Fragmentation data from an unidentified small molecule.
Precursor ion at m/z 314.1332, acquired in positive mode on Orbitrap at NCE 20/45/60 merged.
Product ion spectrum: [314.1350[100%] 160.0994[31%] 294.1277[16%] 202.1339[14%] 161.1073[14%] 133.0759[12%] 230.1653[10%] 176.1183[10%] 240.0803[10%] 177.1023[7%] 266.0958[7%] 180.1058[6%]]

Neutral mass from [M+H]+: 314.1332 - 1.0073 = 313.1259 Da.
Candidate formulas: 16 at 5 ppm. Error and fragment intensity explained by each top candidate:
C14H20FN3O2S -0.3 ppm, 100%
C12H14F3N7 -1.1 ppm, 87%
C9H21ClFN7S +2.4 ppm, 86%
C17H19N3OS +3.3 ppm, 72%
C9H15F4N7O -4.8 ppm, 72%
Fragment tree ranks C14H20FN3O2S first (-0.3 ppm, RDBE 6).
So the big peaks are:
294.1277 C14H20N3O2S+, loss of hydrogen fluoride (FH)
266.0958 C12H16N3O2S+, loss of C2H5F
240.0803 C10H14N3O2S+, loss of C4H7F
161.1073 C10H13N2+, loss of C4H8FNO2S
160.0994 C10H12N2+, loss of C4H9FNO2S
133.0759 C8H9N2+, loss of C6H12FNO2S
Possible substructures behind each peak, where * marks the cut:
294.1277 *C1CCCN(c2cc(S(=O)(=O)N3CCCC3)ccn2)C1
161.1073 *c1ccnc(N2CCCC(*)C2)c1
160.0994 *c1ccnc(N2CCCC(*)C2)c1
Verdict: C1CCC(F)CN1c1cc(S(=O)(=O)N2CCCC2)ccn1 (formula C14H20FN3O2S).
